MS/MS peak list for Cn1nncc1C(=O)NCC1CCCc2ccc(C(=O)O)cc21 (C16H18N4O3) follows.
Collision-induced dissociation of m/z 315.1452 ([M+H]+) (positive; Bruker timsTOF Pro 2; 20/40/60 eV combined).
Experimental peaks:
#m/e|Height
128.0629|25
172.1126|29
213.1395|30
224.1079|20
241.1341|32
269.1291|38
297.1350|100
315.1457|62
